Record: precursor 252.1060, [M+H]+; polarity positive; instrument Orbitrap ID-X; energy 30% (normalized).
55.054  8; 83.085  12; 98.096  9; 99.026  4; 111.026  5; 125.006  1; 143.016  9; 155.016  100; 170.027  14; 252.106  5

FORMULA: C13H17NO2S
GROUPS: carboxylic acid; tertiary amine; thiophene
SMILES: C1(N2Cc3cc(C(=O)O)sc3C2)CCCCC1
